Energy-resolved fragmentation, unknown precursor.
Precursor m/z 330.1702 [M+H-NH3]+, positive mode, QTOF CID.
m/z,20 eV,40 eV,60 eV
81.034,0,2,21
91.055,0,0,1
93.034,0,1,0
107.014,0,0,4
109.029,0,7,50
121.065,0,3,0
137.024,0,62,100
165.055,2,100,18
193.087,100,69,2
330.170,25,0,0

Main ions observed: 193.087 C11H13O3+; 165.055 C9H9O3+; 81.034 C5H5O+. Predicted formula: C19H26N2O4. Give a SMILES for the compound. CCOc1ccc(C(=O)NC2C3CCC(C3)C2C(N)=O)cc1OCC.
